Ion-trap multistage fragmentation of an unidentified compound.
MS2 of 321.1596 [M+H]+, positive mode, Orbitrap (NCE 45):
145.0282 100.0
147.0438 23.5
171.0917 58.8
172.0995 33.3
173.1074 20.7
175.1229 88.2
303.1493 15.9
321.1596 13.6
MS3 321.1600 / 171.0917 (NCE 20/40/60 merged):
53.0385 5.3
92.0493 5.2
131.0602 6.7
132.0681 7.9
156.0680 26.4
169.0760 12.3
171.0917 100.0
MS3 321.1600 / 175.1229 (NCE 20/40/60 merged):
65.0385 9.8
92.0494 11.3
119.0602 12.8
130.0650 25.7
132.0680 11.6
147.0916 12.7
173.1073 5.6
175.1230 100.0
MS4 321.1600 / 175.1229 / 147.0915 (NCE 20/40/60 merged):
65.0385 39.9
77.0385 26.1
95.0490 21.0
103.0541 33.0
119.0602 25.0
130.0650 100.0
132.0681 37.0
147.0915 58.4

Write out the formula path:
C20H21N2O2+, minus C9H10O2 gives C11H11N2+
C20H21N2O2+, minus C9H6O2 gives C11H15N2+, minus C2H4 gives C9H11N2+
formula: C20H20N2O2
smiles: O=C(Nc1ccccc1N1CCCCC1)c1cc2ccccc2o1
